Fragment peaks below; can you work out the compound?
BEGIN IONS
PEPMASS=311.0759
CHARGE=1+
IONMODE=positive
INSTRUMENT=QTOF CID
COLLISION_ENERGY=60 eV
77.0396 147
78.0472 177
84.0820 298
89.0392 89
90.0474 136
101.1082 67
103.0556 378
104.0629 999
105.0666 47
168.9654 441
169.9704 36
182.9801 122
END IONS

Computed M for [M+H]+: 311.0759 - 1.0073 = 310.0686
Allowing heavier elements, C14H19BrN2O fits at +1.8 ppm (RDBE 6).
Proposed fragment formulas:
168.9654 C7H6Br+, loss of C7H14N2O
104.0629 C8H8+, loss of C6H12BrN2O
103.0556 C8H7+, loss of C6H13BrN2O
84.0820 C5H10N+, loss of C9H10BrNO
78.0472 C6H6+, loss of C8H14BrN2O
Product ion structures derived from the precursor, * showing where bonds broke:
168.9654 *Cc1ccccc1Br
104.0629 *CCc1ccccc1*
103.0556 *CCc1ccccc1*
78.0472 *c1ccccc1*
Thus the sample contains 1-[3-(aminomethyl)pyrrolidin-1-yl]-3-(2-bromophenyl)propan-1-one (C14H19BrN2O), drawn as NCC1CCN(C(=O)CCc2ccccc2Br)C1.
